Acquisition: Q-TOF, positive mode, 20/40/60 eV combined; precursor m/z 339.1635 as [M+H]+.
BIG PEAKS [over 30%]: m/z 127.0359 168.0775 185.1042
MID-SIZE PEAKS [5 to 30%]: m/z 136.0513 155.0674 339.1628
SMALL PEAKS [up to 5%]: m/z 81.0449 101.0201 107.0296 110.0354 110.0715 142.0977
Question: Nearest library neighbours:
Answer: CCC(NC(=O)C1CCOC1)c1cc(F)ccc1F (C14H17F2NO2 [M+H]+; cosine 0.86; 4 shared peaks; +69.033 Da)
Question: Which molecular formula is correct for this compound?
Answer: C16H20F2N4O2
Question: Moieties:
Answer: methoxy, urea, benzene ring, pyrazole, aryl fluoride
Question: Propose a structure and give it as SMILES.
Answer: CCC(NC(=O)Nc1ccn(CCOC)n1)c1cc(F)ccc1F
